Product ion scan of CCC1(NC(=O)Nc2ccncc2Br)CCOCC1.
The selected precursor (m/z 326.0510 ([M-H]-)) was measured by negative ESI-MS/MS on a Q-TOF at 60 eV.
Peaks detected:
{170.9556, 410} / {91.0308, 999} / {78.9196, 825}
CCS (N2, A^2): 168.2
